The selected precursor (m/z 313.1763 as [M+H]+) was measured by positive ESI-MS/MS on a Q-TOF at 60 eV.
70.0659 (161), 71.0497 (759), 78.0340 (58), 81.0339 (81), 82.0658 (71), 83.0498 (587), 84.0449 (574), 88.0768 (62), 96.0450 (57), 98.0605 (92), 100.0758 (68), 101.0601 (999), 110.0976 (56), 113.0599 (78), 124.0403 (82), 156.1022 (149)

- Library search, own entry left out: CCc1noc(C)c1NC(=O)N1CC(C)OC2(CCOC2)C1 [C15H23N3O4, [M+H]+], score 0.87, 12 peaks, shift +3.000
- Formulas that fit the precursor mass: C15H24N2O5 (+1.6 ppm), C16H20N6O (-2.7 ppm), C8H22ClFN10 (-3.6 ppm), C13H23F3N2O3 (+9.4 ppm), C10H22F2N6O3 (-10.0 ppm); 28 CHNOPSFCl formulas within 10 ppm
- Elemental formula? C15H24N2O5
- What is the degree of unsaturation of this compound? 5
- What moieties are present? ester; methoxy; urea; morpholine
- Resolved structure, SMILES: COC(=O)C1(CNC(=O)N2CC(C)OC3(CCOC3)C2)CC1
